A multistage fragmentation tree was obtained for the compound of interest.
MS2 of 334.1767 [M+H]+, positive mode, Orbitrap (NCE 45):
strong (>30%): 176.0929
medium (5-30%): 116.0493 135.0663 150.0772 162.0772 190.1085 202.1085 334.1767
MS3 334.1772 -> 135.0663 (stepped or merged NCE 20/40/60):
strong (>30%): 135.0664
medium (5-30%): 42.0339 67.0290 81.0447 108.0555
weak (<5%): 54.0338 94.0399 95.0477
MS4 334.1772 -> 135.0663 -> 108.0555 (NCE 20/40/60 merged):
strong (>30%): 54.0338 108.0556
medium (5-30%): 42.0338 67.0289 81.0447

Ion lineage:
C18H20N7+ -(C12H13N3)-> C6H7N4+ -(CHN)-> C5H6N3+
Question: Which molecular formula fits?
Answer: C18H19N7
Question: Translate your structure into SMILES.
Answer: Cn1cnc2ncnc(N3CCN(Cc4ccc(C#N)cc4)CC3)c21
